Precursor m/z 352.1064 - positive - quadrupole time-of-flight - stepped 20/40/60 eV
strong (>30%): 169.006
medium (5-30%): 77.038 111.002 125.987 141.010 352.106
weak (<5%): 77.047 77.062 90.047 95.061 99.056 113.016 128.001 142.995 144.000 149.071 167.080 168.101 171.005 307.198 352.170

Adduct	[M+H]+
Formula	C16H18ClN3O4
Name	4-chloro-3-methoxy-N-[(3S,4S)-4-[(1-methyl-1H-pyrazol-4-yl)oxy]oxolan-3-yl]benzamide
Smiles	COc1cc(C(=O)NC2COCC2Oc2cnn(C)c2)ccc1Cl
